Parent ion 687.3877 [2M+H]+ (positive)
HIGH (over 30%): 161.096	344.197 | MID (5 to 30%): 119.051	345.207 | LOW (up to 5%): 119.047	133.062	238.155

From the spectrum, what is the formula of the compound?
C19H25N3O3
Main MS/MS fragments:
344.197 C19H26N3O3+; 161.096 C11H13O+
Proposed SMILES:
Cc1noc(C2CCC(CNCc3ccccc3OCC3CC3)O2)n1
Give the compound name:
{[2-(cyclopropylmethoxy)phenyl]methyl}({[(2R,5S)-5-(3-methyl-1,2,4-oxadiazol-5-yl)oxolan-2-yl]methyl})amine
Which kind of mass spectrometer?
Bruker timsTOF Pro 2
Which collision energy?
40 eV
Collision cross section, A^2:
248.5
